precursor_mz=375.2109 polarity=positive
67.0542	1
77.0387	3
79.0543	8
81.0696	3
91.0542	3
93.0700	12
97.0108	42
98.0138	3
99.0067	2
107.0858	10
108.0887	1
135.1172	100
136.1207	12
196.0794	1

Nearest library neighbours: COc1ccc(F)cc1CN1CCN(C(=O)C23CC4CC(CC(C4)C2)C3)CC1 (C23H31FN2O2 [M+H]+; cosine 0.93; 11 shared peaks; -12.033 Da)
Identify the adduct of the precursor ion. [M+H]+
Based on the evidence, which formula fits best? C21H30N2O2S
Can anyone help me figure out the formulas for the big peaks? 135.1172 C10H15+, 97.0108 C5H5S+, 93.0700 C7H9+
Which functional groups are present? amide; thiophene
Tentative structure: CN(Cc1ccsc1)C(=O)CCCNC(=O)C12CC3CC(CC(C3)C1)C2
Which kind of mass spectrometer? Bruker timsTOF Pro 2
Collision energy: 60 eV
CCS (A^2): 198.0
